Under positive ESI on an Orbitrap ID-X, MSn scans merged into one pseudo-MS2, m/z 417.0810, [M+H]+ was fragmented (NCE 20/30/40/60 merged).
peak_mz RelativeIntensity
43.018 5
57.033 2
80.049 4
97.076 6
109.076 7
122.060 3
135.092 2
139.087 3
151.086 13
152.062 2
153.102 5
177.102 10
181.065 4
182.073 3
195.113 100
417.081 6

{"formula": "C20H21BrN2O3", "smiles": "CC(=O)c1c(C)nn(CC(O)COc2ccc3cc(Br)ccc3c2)c1C"}
